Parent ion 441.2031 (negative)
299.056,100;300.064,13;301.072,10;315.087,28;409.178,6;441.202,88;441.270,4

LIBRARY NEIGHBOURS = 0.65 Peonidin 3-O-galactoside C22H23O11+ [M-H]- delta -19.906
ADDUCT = [M-H]-
FORMULA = C25H26N6O2
FRAGMENTS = 409.178 C24H21N6O-; 315.087 C18H11N4O2-; 301.072 C17H9N4O2-; 300.064 C17H8N4O2-; 299.056 C17H7N4O2-
GROUPS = methoxy; tertiary amine; aniline nitrogen; urea; benzene ring; pyrrolidine; pyrimidine
SMILES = C#Cc1cccc(Nc2ncnc3cc(OC)c(NC(=O)N4CC5CCN(C)C5C4)cc23)c1
NAME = Theliatinib
INSTRUMENT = Orbitrap ID-X
COLLISION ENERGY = merged NCE 20/45/60
